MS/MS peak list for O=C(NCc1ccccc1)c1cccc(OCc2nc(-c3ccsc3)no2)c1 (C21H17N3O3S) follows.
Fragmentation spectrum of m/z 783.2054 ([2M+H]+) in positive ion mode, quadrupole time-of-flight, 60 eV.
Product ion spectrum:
91.055: 100 C7H7+; 137.018: 5 C6H5N2S+; 197.097: 4; 227.064: 6; 229.043: 5 C12H9N2OS+; 240.102: 47 C15H14NO2+; 257.038: 23; 285.033: 67 C14H9N2O3S+; 335.085: 5; 347.085: 7
CCS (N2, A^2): 266.5
